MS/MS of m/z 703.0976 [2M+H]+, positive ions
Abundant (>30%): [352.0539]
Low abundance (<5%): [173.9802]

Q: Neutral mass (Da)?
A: 351.0460
Q: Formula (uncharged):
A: C13H13N5O3S2
Q: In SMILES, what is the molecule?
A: NC(=O)C1CN(C(=O)CSc2nnc(N)s2)c2ccccc2O1
Q: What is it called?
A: 4-{2-[(5-amino-1,3,4-thiadiazol-2-yl)sulfanyl]acetyl}-3,4-dihydro-2H-1,4-benzoxazine-2-carboxamide
Q: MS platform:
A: Bruker timsTOF Pro 2
Q: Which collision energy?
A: 20 eV
Q: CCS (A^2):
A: 240.1
